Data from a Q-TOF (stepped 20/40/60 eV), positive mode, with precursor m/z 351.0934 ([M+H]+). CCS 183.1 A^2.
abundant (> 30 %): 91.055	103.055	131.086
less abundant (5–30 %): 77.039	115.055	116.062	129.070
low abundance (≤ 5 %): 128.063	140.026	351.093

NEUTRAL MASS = 350.0856
PRECURSOR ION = C17H20ClN2O2S+
FRAGMENTS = 131.086 C10H11+; 129.070 C10H9+; 116.062 C9H8+; 115.055 C9H7+; 103.055 C8H7+; 91.055 C7H7+; 77.039 C6H5+
DIAGNOSTIC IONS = 91.055 = benzyl/tropylium; 77.039 = phenyl
FORMULA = C17H19ClN2O2S
RDBE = 9
GROUPS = secondary amine, sulfonamide, benzene ring, aryl chloride
SMILES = c1c(CNCC2(c3ccccc3)CC2)ccc(S(N)(=O)=O)c1Cl
NAME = 2-chloro-4-({[(1-phenylcyclopropyl)methyl]amino}methyl)benzene-1-sulfonamide
